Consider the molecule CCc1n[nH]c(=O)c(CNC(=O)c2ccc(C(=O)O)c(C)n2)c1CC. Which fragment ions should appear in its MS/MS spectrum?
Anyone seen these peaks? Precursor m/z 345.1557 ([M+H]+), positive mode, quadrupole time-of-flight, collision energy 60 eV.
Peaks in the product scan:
> 165.1029 | 40 [C9H13N2O+]
> 149.0718 | 39 [C8H9N2O+]
> 137.1081 | 100 [C8H13N2+]
> 136.0399 | 72 [C7H6NO2+]
> 118.0294 | 51 [C7H4NO+]
> 109.0768 | 98 [C6H9N2+]
> 92.0503 | 25 [C6H6N+]
> 90.0345 | 26 [C6H4N+]
Collision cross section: 185.2
